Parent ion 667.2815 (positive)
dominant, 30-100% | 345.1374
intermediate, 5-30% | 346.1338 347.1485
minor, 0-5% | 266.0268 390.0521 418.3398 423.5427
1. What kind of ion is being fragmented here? [2M+Na]+
2. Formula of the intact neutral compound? C15H22N4O2S
3. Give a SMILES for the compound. CCn1c(SCC(=O)NC(C)(C)C)nnc1-c1ccoc1C
4. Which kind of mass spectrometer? Bruker timsTOF Pro 2
5. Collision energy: 60 eV
6. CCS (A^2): 253.3
